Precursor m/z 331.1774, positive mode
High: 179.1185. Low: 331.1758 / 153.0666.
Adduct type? [M+H]+
Possible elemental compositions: C9H24ClFN8O2 (+2.0 ppm), C17H22N4O3 (+2.8 ppm), C15H24F2N4S (+3.5 ppm), C12H22F4N4O2 (+6.8 ppm); 37 CHNOPSFCl formulas within 10 ppm
Formula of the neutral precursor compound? C17H22N4O3
Fragment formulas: 179.1185 C10H15N2O+
Present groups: amide, methoxy, pyridine, pyrazole
Translate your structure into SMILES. COCCn1cc2c(n1)C(NC(=O)c1cc(OC)ccn1)CCC2
Instrument: Bruker timsTOF Pro 2
Energy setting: 20 eV
CCS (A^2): 179.4
